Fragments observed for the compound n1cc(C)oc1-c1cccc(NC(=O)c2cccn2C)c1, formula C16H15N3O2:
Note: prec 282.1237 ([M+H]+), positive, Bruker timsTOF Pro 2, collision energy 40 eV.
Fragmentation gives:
s above 30% of base peak: m/z 108.045 82.065
m 5-30%: m/z 80.049 158.060 201.066 67.042 173.071 146.025 118.029
w below 5%: m/z 130.065
CCS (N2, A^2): 171.3
